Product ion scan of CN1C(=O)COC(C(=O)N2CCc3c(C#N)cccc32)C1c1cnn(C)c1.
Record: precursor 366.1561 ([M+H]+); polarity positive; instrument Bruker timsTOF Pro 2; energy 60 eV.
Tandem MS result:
> 95.061/6 (C5H7N2+)
> 109.076/3 (C6H9N2+)
> 116.050/13 (C8H6N+)
> 126.034/12 (C9H4N+)
> 128.050/4 (C9H6N+)
> 143.061/12 (C9H7N2+)
> 153.045/100 (C10H5N2+)
> 171.056/5 (C10H7N2O+)
